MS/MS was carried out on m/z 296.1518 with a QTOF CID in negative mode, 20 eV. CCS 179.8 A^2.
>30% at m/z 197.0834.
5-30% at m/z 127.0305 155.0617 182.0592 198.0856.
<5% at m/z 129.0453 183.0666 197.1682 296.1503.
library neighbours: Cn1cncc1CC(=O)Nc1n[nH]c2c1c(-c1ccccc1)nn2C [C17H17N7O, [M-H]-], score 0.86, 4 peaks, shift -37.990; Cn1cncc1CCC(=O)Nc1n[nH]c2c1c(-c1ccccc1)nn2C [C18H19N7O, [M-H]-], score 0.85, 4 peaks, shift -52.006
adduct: [M-H]-
neutral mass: 297.1590
formula: C16H19N5O
smiles: Cc1nnc(-c2cccc(C#N)c2)n1CC(=O)NCC(C)C
